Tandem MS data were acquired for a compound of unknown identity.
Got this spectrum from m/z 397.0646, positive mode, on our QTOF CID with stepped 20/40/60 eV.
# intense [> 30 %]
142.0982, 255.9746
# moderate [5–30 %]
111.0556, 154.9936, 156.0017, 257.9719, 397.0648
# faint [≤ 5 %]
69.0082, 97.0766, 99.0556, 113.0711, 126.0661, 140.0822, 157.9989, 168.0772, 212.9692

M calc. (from [M+H]+): 397.0646 - 1.0073 = 396.0573 Da
formula_candidates=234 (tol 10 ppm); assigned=C15H14ClFN6O2S; error=+0.4 ppm; rdbe=11
Subformula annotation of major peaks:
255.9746 C9H4ClFN3OS+, loss of C6H11N3O
212.9692 C8H3ClFN2S+, loss of C7H12N4O2
142.0982 C6H12N3O+, loss of C9H3ClFN3OS
140.0822 C6H10N3O+, loss of C9H5ClFN3OS
111.0556 C5H7N2O+, loss of C10H8ClFN4OS
99.0556 C4H7N2O+, loss of C11H8ClFN4OS
97.0766 C5H9N2+, loss of C10H6ClFN4O2S
69.0082 C2HN2O+, loss of C13H14ClFN4OS
Our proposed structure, O=C(Nc1nnc(-c2ccc(Cl)cc2F)s1)N1CCN2C(=O)NCC2C1, matches the formula C15H14ClFN6O2S.
